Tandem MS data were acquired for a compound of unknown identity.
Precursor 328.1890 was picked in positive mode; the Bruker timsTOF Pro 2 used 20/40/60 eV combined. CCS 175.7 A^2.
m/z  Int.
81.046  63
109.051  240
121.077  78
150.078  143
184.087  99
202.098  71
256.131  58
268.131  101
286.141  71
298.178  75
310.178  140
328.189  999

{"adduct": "[M+H]+", "neutral_mass": "327.1808", "precursor_ion": "C16H22N7O+", "fragments": "310.178 C16H20N7+, 298.178 C15H20N7+, 286.141 C13H16N7O+, 268.131 C13H14N7+, 256.131 C12H14N7+, 150.078 C6H8N5+, 121.077 C7H9N2+, 81.046 C4H5N2+", "neutral_losses": "H2O (water) to 310.178, CH2O (formaldehyde) to 298.178, C3H6 (propene) to 286.141", "formula": "C16H21N7O", "rdbe": "10", "groups": "aniline nitrogen, pyrazole, pyrimidine", "smiles": "Cc1cc(NC2CCOC2c2ccnn2C(C)C)n2ncnc2n1"}
